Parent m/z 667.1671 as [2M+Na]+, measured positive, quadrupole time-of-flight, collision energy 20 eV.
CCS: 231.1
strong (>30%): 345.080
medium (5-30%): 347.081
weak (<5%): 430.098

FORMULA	C14H15FN4O2S
RDBE	9
